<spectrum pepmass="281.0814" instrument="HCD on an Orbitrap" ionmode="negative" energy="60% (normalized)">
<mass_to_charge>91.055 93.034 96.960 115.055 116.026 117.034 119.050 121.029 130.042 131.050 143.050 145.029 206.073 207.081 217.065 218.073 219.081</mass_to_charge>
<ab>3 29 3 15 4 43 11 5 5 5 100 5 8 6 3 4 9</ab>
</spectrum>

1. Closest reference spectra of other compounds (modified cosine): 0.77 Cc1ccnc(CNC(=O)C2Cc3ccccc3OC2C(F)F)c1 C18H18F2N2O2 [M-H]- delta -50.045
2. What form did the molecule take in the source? [M-H]-
3. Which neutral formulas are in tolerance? C7H12F2N6O4 (-0.5 ppm), C17H14O4 (-1.9 ppm), C10H14N6O2S (-4.3 ppm); 20 CHNOPSFCl formulas within 5 ppm
4. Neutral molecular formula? C17H14O4
5. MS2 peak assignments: 143.050 C10H7O-; 117.034 C8H5O-; 93.034 C6H5O-
6. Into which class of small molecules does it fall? Benzenoids > Phenols > 1-hydroxy-2-unsubstituted benzenoids
7. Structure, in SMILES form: O=C1OC(c2ccc(O)cc2)C(O)=C1Cc1ccccc1
